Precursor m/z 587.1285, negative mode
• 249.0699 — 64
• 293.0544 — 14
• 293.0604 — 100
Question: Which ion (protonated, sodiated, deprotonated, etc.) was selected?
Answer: [2M-H]-
Question: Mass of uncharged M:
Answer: 294.0674
Question: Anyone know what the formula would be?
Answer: C13H14N2O4S
Question: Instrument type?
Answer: Bruker timsTOF Pro 2
Question: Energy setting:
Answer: 40 eV
Question: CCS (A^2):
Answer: 231.5
